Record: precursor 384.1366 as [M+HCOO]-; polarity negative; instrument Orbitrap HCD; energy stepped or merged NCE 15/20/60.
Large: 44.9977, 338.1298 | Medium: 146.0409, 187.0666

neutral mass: 339.1383
formula: C19H18FN3O2
smiles: O=C(NCc1ccco1)C1CCCN1c1ccnc2c(F)cccc12
